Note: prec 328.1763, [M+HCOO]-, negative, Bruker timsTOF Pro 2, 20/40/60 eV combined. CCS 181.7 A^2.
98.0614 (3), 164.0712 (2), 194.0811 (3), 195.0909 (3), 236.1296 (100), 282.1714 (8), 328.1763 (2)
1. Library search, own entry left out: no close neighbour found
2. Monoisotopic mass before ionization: 283.1784
3. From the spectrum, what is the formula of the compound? C15H25NO4
4. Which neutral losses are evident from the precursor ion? CH2O2 (formic acid from the adduct) to 282.1714
5. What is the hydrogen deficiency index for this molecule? 4
6. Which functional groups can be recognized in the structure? amide; alcohol
7. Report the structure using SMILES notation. CCOC1CC(O)(CNC(=O)C2CC23CCOCC3)C1
